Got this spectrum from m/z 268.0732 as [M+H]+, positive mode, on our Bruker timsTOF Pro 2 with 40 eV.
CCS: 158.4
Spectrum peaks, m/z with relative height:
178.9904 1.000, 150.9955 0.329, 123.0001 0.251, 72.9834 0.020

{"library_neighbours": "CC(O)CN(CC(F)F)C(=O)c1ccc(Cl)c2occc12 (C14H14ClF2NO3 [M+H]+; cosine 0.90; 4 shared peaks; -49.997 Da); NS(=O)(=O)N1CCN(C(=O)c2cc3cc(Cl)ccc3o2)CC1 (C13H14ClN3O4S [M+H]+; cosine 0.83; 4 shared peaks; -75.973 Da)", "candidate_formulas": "C13H14ClNO3 (-1.1 ppm), C9H12F3N3OS (+2.3 ppm), C9H15F2N3S2 (-6.1 ppm); 28 CHNOPSFCl formulas within 10 ppm", "formula": "C13H14ClNO3", "smiles": "CC(C)(O)CNC(=O)c1ccc(Cl)c2occc12"}
